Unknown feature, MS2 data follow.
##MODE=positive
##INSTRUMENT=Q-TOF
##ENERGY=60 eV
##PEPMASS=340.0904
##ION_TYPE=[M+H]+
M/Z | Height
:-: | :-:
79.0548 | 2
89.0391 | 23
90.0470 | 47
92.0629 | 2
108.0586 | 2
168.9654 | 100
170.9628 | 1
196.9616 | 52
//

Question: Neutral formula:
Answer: C16H22BrNO2
Question: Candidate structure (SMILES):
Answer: Cc1ccc(Br)c(C(=O)NCCC2CCOC(C)C2)c1
Question: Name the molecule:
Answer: 2-bromo-5-methyl-N-[2-(2-methyloxan-4-yl)ethyl]benzamide
